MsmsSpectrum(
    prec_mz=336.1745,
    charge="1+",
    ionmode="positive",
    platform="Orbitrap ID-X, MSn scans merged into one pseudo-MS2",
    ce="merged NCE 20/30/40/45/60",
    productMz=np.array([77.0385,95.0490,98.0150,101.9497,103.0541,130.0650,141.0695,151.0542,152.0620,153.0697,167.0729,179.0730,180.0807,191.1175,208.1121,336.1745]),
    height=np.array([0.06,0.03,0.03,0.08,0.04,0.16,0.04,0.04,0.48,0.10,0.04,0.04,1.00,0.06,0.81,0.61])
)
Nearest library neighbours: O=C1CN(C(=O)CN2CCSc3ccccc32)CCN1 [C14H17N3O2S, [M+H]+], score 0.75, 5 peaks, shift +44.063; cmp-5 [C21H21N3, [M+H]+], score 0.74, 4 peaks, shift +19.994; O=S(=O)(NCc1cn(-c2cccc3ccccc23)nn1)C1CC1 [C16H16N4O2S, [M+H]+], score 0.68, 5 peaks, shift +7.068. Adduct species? [M+H-H2O]+. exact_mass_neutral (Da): 353.1780. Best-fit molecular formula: C25H23NO. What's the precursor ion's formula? C25H22N+. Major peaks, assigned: 208.1121 C15H14N+; 180.0807 C13H10N+; 167.0729 C12H9N+; 153.0697 C12H9+; 152.0620 C12H8+; 151.0542 C12H7+; 141.0695 C11H9+; 77.0385 C6H5+. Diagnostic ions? 77.0385 = phenyl. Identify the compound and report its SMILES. OC(c1ccc2ccccc2c1)(c1ccc2ccccc2c1)C1CCCN1. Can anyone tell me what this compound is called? (R)-DI-2-NAPHTHYLPROLINOL.
